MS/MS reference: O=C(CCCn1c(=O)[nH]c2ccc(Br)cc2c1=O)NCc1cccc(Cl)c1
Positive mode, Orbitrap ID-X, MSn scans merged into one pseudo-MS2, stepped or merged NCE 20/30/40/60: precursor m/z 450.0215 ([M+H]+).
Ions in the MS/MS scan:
strong (>30%): 125.0152 [C7H6Cl+] 167.9444 223.9342 [C8H3BrNO2+] 280.9920 [C11H10BrN2O2+] 308.9871 [C12H10BrN2O3+]
medium (5-30%): 89.0385 [C7H5+] 92.9334 116.9334 142.0417 [C7H9ClN+] 240.9607 [C8H6BrN2O2+] 252.9605 [C9H6BrN2O2+] 270.9713
